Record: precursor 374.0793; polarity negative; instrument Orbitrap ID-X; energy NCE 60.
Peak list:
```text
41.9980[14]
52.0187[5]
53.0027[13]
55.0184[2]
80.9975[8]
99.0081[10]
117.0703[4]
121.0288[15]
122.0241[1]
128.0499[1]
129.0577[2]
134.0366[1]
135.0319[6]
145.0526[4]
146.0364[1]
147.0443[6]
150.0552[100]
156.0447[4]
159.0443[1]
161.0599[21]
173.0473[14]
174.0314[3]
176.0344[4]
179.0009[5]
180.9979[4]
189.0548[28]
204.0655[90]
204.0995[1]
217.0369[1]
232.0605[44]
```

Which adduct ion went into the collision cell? [M+Cl]-. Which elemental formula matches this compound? C19H17NO5. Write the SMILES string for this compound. COC(=O)c1ccc(NC(=O)C2CC(=O)OC2c2ccccc2)cc1.
